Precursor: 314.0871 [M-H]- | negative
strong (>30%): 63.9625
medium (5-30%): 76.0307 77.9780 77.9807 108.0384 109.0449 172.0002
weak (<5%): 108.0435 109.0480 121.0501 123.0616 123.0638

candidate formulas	C14H18FNO4S (+1.0 ppm), C14H21NO3S2 (-6.1 ppm), C9H21N3O5S2 (+6.7 ppm), C12H15F2N5OS (-6.9 ppm), C13H21Cl2F2NO (-7.8 ppm); 46 CHNOPSFCl formulas within 10 ppm
formula	C14H18FNO4S
precursor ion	C14H17FNO4S-
fragments	172.0002 C7H5FO2S-; 109.0449 C7H6F-; 108.0384 C7H5F-; 77.9780 CH2O2S-; 76.0307 C6H4-; 63.9625 O2S-
rdbe	6
smiles	O=C(CS(=O)(=O)Cc1cccc(F)c1)NCC1CCCO1
instrument	Bruker timsTOF Pro 2
collision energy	60 eV
ccs	170.7
